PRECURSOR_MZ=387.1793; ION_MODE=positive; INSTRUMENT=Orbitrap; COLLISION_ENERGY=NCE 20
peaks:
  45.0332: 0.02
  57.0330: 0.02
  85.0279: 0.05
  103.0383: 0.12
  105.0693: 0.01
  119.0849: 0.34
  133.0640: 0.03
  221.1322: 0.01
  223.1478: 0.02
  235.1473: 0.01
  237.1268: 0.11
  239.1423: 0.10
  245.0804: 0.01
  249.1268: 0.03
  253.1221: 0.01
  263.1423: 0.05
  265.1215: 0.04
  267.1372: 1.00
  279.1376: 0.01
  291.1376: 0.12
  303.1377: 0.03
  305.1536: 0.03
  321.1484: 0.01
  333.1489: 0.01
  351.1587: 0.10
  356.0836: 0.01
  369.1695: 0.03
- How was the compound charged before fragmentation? [M+H]+
- Candidate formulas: C22H26O6 (-2.4 ppm), C13H28FN4O6P (-2.7 ppm), C16H31ClO8 (+3.3 ppm), C18H28ClFN4S (+3.4 ppm); 49 CHNOPSFCl formulas within 5 ppm
- Formula: C22H26O6
- Annotate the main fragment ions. 267.1372 C18H19O2+; 119.0849 C9H11+; 103.0383 C4H7O3+
- Give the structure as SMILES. CCc1ccc(Cc2ccc3c(c2)C2(OC3)OC(CO)C(O)C(O)C2O)cc1
- What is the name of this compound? Tofogliflozin
